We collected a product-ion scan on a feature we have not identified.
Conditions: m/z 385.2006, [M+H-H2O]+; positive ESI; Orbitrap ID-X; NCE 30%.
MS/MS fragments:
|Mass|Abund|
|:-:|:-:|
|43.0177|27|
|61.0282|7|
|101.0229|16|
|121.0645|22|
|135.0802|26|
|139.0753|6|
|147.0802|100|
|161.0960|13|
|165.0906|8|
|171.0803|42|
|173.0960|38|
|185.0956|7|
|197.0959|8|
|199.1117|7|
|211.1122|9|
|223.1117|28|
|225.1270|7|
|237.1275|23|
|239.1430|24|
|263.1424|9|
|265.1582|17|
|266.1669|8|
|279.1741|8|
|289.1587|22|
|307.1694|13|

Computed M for [M+H-H2O]+: 385.2006 + 17.0033 = 402.2039
Against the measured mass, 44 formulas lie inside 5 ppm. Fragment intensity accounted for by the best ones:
C23H30O6 -0.9 ppm, 96%
C24H31FO2S +2.5 ppm, 90%
C24H26N4O2 -4.2 ppm, 90%
Assigning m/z 101.0229 as C4H5O3+ works for C23H30O6; the same peak has no subformula in C24H26N4O2.
Fragment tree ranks C23H30O6 first (-0.9 ppm, RDBE 9).
With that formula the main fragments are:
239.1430 C17H19O+, loss of C6H10O4
237.1275 C17H17O+, loss of C6H12O4
223.1117 C16H15O+, loss of C7H14O4
173.0960 C12H13O+, loss of C11H16O4
171.0803 C12H11O+, loss of C11H18O4
147.0802 C10H11O+, loss of C13H18O4
135.0802 C9H11O+, loss of C14H18O4
121.0645 C8H9O+, loss of C15H20O4
43.0177 C2H3O+, loss of C21H26O4
Explained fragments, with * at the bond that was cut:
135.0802 *CCC1=CC(=O)C=CC1(*)C
121.0645 *CC1=CC(=O)C=CC1(*)C
Predicted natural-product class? Terpenoids; Steroids
Record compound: prednisolone acetate [C23H30O6] CC(=O)OCC(=O)C1(O)CCC2C3CCC4=CC(=O)C=CC4(C)C3C(O)CC21C
